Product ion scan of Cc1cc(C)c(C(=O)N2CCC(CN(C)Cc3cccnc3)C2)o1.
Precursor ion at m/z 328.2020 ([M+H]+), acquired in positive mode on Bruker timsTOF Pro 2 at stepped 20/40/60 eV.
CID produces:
328.203 69 <C19H26N3O2+>
235.144 10 <C13H19N2O2+>
232.145 46 <C13H18N3O+>
204.102 6 <C12H14NO2+>
192.102 3 <C11H14NO2+>
173.108 17 <C11H13N2+>
135.093 24 <C8H11N2+>
123.045 100 <C7H7O2+>
94.066 17 <C6H8N+>
92.050 46 <C6H6N+>
67.055 3 <C5H7+>
65.039 4 <C5H5+>
Ion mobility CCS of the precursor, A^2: 175.6
